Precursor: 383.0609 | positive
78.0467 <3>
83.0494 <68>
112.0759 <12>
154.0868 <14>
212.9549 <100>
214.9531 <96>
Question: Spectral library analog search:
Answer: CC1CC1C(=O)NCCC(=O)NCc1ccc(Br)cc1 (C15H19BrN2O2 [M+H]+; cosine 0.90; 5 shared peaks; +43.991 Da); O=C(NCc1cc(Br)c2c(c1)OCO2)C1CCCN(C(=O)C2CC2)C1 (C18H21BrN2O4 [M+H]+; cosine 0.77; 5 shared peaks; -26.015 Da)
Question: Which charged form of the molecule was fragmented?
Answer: [M+H]+
Question: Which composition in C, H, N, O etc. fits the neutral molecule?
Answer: C16H19BrN2O4
Question: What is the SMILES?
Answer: CC1CC1C(=O)NCCC(=O)NCc1cc(Br)c2c(c1)OCO2
Question: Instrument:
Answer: Bruker timsTOF Pro 2
Question: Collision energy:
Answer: 40 eV
Question: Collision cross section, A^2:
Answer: 188.8
